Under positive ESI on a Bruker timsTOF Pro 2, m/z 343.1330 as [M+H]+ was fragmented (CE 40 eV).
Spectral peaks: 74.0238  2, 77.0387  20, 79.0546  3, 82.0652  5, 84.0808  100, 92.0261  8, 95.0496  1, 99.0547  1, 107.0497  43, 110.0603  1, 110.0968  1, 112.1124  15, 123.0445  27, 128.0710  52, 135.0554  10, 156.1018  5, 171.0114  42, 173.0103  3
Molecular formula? C15H22N2O5S
Groups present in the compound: methoxy, sulfonamide, carbamate, benzene ring, piperidine
Write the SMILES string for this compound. CCOC(=O)N1CCC(NS(=O)(=O)c2ccc(OC)cc2)CC1
